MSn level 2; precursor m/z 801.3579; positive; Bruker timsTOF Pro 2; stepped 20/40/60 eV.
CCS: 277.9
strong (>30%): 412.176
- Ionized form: [2M+Na]+
- Provide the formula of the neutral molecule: C22H23N5O2
